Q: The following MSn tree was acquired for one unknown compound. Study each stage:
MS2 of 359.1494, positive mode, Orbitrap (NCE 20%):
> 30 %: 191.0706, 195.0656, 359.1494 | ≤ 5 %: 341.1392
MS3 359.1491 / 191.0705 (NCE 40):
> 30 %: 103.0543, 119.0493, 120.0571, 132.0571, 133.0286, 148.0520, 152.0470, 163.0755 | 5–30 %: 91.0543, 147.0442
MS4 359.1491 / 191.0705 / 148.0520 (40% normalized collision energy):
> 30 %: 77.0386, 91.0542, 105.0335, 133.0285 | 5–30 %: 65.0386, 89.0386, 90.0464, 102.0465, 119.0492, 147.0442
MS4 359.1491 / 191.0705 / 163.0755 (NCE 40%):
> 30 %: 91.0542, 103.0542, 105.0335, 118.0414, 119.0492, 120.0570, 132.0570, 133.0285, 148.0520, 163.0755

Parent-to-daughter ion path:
C20H23O6+, minus C9H12O3 gives C11H11O3+, minus C2H3O gives C9H8O2+
C20H23O6+, minus C9H12O3 gives C11H11O3+, minus CO gives C10H11O2+
Which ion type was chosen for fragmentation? [M+H]+. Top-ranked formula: C20H22O6. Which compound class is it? Phenylpropanoids and polyketides / Linear 1,3-diarylpropanoids. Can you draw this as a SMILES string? COc1cc(OC)c(C(=O)C=Cc2ccc(OC)c(OC)c2)c(OC)c1. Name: 3,4,2',4',6'-PENTAMETHOXYCHALCONE.
